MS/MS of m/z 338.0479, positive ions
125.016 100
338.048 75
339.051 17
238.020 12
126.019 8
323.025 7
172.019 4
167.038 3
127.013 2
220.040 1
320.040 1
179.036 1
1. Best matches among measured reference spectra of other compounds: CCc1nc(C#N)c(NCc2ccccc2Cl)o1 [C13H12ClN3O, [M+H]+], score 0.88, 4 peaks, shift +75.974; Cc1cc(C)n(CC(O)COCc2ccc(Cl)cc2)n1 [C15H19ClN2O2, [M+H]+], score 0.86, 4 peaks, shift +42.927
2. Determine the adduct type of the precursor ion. [M+H]+
3. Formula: C13H12ClN5O2S
4. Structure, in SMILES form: CS(=O)c1nncn1Cc1nc(Cc2cccc(Cl)c2)no1
5. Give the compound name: 3-[(3-chlorophenyl)methyl]-5-[(3-methanesulfinyl-4H-1,2,4-triazol-4-yl)methyl]-1,2,4-oxadiazole
6. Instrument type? Bruker timsTOF Pro 2
7. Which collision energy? 20 eV
8. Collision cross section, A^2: 169.1
